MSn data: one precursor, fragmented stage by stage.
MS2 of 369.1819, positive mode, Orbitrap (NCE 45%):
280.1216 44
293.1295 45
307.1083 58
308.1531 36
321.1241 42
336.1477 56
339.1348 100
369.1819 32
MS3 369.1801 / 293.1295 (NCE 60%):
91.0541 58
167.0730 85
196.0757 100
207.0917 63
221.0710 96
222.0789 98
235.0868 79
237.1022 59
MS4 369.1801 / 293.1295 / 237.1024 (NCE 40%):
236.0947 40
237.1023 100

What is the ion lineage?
C21H25N2O4+, minus C3H8O2 gives C18H17N2O2+, minus C3H4O gives C15H13N2O+
- Identify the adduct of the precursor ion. [M+H]+
- Assigned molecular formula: C21H24N2O4
- Propose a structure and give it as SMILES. CCOc1ccc(-c2cn(C)nc2-c2cc(OC)c(OC)c(OC)c2)cc1
- What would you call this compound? Tubulin inhibitor 1
